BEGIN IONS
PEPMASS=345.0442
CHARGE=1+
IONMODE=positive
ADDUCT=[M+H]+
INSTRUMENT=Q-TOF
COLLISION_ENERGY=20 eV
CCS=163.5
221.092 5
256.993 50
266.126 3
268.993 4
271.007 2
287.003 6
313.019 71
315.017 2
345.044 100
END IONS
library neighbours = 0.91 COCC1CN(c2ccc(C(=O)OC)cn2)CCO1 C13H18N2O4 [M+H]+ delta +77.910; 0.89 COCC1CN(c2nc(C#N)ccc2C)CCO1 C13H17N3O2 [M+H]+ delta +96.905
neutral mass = 344.0372
formula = C13H17BrN2O4
smiles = O1CCN(c2nccc(C(=O)OC)c2Br)CC1COC
